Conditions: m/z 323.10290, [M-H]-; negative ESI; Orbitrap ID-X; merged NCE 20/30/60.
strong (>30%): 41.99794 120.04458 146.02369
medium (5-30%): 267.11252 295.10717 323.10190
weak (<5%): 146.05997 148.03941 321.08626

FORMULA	C18H16N2O4
FRAGMENTS	295.10717 C17H15N2O3-, 267.11252 C16H15N2O2-, 146.05997 C9H8NO-, 146.02369 C8H4NO2-, 120.04458 C7H6NO-, 41.99794 CNO-
SMILES	O=C1c2ccccc2C(O)N1CCN1C(=O)c2ccccc2C1O
